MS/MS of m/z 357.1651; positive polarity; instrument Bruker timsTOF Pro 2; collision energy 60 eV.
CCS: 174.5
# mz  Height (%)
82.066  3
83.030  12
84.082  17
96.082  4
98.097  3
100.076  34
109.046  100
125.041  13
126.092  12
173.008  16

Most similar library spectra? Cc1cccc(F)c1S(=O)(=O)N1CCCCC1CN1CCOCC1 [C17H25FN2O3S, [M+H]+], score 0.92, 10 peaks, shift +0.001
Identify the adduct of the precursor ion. [M+H]+
Give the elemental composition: C17H25FN2O3S
Label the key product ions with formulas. 173.008 C7H6FO2S+; 126.092 C7H12NO+; 109.046 C7H6F+; 100.076 C5H10NO+; 84.082 C5H10N+
Informative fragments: 109.046 = fluorobenzyl, 100.076 = methylene-morpholinium, 84.082 = tetrahydropyridinium (piperidine type)
In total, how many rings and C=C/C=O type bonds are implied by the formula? 6
Functional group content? tertiary amine; sulfonamide; benzene ring; piperidine; morpholine; aryl fluoride
Structure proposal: Cc1cccc(S(=O)(=O)N2CCCCC2CN2CCOCC2)c1F
Putative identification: 4-{[1-(2-fluoro-3-methylbenzenesulfonyl)piperidin-2-yl]methyl}morpholine
